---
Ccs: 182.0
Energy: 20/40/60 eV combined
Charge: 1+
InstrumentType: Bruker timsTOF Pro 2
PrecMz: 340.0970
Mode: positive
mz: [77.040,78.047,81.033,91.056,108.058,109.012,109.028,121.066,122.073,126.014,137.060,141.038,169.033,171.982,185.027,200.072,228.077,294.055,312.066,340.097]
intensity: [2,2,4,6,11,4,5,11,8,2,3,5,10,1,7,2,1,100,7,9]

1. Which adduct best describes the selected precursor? [M+H]+
2. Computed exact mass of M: 339.0889
3. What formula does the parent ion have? C14H18N3O5S+
4. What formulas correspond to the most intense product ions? 312.066 C12H14N3O5S+, 294.055 C12H12N3O4S+, 185.027 C8H9O3S+, 169.033 C8H9O2S+, 141.038 C7H9OS+, 121.066 C8H9O+, 109.012 C6H5S+, 91.056 C7H7+
5. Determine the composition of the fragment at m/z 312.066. C12H14N3O5S+
6. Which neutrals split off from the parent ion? C2H4 (ethylene) to 312.066, C2H6O (ethanol) to 294.055
7. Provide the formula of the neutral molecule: C14H17N3O5S
8. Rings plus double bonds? 8
9. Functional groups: ester, methoxy, aniline nitrogen, sulfonamide, benzene ring, pyrazole
10. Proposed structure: CCOC(=O)c1cc(NS(=O)(=O)c2ccc(OC)cc2C)[nH]n1
